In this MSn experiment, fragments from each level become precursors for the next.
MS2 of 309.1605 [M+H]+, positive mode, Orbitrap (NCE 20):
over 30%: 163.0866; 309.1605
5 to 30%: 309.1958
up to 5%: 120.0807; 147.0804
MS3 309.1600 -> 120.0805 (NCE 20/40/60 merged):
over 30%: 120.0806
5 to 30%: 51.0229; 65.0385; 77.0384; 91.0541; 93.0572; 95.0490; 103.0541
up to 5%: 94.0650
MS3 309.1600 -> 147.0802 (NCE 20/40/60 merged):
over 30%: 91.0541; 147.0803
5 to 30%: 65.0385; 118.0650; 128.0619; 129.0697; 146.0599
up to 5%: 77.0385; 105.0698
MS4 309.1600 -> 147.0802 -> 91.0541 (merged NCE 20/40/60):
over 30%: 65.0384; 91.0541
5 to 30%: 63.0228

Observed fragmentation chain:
C19H21N2O2+ -(C11H11NO2)-> C8H10N+
C19H21N2O2+ -(C9H10N2O)-> C10H11O+ -(C3H4O)-> C7H7+
Question: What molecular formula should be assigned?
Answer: C19H20N2O2
Question: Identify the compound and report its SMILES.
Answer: O=C(CCCc1ccccc1)Nc1ccc2c(c1)C(=O)NCC2
